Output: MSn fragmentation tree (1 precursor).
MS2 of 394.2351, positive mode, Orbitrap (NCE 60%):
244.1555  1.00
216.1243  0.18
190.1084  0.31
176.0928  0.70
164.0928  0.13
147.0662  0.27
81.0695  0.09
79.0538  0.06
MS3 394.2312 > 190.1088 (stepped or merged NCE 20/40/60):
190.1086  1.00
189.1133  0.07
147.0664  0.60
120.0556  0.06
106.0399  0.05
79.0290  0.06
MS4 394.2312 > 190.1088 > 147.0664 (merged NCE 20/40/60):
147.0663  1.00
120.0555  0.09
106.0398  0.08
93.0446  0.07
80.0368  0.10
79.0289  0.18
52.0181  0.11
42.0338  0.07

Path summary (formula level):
C21H28N7O+ -(C12H16N2O)-> C9H12N5+ -(C2H5N)-> C7H7N4+
How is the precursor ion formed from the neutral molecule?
[M+H]+
Anyone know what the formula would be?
C21H27N7O
Inferred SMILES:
Cc1nc(N2CCC(COc3cc(C4CCC4)ncn3)CC2)c2cnn(C)c2n1
